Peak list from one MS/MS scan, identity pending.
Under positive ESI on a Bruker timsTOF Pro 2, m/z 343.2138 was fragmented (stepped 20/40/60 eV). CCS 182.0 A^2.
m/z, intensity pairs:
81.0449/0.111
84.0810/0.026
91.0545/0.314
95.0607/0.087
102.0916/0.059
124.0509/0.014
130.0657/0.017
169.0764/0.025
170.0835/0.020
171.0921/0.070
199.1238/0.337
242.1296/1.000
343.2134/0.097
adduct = [M+H]+
formula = C19H26N4O2
smiles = O=C(NCc1nccn1CCCc1ccccc1)N1CCCC(O)C1
